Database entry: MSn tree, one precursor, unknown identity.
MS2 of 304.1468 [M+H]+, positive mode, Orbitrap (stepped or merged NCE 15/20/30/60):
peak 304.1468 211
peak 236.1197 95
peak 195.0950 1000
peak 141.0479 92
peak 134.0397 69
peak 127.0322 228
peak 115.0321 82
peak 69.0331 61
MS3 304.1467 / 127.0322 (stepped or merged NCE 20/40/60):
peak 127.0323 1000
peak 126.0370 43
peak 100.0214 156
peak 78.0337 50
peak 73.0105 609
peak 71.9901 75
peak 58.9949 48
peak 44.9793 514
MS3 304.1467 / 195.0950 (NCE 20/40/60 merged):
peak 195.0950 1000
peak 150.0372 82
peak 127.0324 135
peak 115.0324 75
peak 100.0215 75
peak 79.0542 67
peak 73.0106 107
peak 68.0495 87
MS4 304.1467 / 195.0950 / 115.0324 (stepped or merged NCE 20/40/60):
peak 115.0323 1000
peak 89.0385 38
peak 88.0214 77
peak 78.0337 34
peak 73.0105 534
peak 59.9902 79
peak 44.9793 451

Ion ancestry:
C16H22N3OS+, minus C11H15NO gives C5H7N2S+
C16H22N3OS+, minus C6H7NO gives C10H15N2S+, minus C6H8 gives C4H7N2S+
{"formula": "C16H21N3OS", "smiles": "Cc1cnc(N2CCC(COc3ncccc3C)CC2)s1"}
